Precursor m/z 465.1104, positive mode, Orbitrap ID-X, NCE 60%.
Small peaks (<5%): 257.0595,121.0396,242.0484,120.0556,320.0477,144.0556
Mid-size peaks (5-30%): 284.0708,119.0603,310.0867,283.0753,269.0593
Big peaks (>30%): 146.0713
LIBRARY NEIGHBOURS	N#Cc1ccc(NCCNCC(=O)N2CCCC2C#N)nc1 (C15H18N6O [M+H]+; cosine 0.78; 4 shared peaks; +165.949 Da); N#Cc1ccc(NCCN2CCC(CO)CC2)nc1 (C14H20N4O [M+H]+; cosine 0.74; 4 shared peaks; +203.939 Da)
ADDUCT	[M+H]+
FORMULA	C22H18Cl2N8
CLASS	Organoheterocyclic compounds > Diazines > Pyrimidines and pyrimidine derivatives
SMILES	Cc1cnc(-c2cnc(NCCNc3ccc(C#N)cn3)nc2-c2ccc(Cl)cc2Cl)[nH]1
